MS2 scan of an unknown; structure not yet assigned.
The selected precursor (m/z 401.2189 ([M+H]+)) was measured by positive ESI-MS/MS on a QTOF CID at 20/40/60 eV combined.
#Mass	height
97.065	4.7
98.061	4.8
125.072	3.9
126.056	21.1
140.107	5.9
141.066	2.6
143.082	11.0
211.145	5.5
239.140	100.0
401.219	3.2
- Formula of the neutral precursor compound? C21H28N4O4
- Please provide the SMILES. CCOc1ccc(-c2noc(CCC(=O)N3CCNC(=O)C3CC(C)C)n2)cc1
